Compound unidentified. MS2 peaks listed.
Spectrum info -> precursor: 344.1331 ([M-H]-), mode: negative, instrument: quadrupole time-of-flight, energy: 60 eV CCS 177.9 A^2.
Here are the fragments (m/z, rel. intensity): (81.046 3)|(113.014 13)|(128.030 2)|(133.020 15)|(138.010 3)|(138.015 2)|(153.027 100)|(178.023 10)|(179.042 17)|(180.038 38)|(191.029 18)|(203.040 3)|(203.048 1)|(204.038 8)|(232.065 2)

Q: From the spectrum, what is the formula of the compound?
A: C17H17F2N5O
Q: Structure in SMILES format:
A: C1COC(c2nccn2C)C(Nc2ncnc3cc(F)c(F)cc23)C1
Q: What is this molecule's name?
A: 6,7-difluoro-N-[(2S,3S)-2-(1-methyl-1H-imidazol-2-yl)oxan-3-yl]quinazolin-4-amine
